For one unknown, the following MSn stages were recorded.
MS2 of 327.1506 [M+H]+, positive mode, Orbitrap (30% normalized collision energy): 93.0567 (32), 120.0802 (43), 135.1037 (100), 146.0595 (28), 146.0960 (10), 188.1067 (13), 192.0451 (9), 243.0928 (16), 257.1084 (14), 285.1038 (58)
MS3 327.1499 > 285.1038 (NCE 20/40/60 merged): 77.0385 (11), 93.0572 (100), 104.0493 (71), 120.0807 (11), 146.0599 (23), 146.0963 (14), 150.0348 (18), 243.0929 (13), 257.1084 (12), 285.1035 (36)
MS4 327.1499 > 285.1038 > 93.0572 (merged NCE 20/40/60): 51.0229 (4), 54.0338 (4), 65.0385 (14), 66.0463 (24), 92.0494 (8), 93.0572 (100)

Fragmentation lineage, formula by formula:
C19H20FN2O2+ -(C3H6)-> C16H14FN2O2+ -(C10H7FNO2)-> C6H7N+
{"formula": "C19H19FN2O2", "smiles": "CC(C)c1ccc(NC2CC(=O)N(c3ccc(F)cc3)C2=O)cc1", "name": "1-(4-fluorophenyl)-3-(4-isopropylanilino)-2,5-pyrrolidinedione"}
